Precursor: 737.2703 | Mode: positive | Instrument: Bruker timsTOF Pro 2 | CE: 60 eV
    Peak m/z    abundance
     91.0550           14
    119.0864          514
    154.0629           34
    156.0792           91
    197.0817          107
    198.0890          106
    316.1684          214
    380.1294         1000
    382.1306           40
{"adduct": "[2M+Na]+", "formula": "C20H23NO3S", "fragments": "380.1294 C20H23NNaO3S+; 198.0890 C11H13NNaO+; 119.0864 C9H11+", "rdbe": "10", "smiles": "Cc1ccc(C)c(CS(=O)(=O)CC(=O)N2CCc3ccccc3C2)c1"}
